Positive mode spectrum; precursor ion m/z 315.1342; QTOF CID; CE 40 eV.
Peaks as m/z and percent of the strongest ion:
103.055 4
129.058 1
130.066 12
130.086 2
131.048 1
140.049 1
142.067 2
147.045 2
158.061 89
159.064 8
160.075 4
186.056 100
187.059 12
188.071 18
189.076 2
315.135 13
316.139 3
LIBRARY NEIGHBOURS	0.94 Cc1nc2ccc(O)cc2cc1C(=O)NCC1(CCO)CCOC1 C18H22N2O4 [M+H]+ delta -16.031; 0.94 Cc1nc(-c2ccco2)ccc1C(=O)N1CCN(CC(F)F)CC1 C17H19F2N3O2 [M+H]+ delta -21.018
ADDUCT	[M+H]+
FORMULA	C17H18N2O4
RDBE	10
SMILES	Cc1nc(-c2ccco2)ccc1C(=O)N1CCCC(C(=O)O)C1
